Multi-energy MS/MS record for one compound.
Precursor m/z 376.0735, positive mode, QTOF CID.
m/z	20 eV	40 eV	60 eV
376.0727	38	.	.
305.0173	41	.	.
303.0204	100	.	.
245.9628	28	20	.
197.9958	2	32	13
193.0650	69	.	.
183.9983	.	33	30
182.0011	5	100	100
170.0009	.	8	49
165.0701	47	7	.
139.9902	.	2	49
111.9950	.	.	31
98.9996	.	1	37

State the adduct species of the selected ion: [M+H]+
Can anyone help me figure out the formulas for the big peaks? 303.0204 C11H12ClN2O4S+, 245.9628 C8H5ClNO4S+, 170.0009 C7H5ClNO2+, 139.9902 C6H3ClNO+, 111.9950 C5H3ClN+, 98.9996 C5H4Cl+
Assigned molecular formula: C14H18ClN3O5S
In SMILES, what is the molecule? CCNC(=O)CN(CC)S(=O)(=O)c1cc2c(cc1Cl)NC(=O)CO2
